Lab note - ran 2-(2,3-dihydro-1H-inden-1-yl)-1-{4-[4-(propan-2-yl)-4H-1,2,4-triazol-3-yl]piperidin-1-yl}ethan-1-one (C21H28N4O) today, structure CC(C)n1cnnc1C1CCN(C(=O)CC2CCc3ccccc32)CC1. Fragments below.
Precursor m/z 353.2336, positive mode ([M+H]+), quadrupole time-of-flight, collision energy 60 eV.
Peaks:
{70.041, 0.03} "C2H4N3+",{82.066, 0.20} "C5H8N+",{91.055, 0.13} "C7H7+",{96.056, 0.06} "C4H6N3+",{108.057, 0.07} "C5H6N3+",{110.072, 0.13} "C5H8N3+",{115.055, 0.29} "C9H7+",{117.070, 1.00} "C9H9+",{121.064, 0.02} "C8H9O+",{124.087, 0.06} "C6H10N3+",{136.087, 0.31} "C7H10N3+",{151.098, 0.55} "C7H11N4+",{153.114, 0.66} "C7H13N4+"
Ion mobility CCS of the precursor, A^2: 184.1
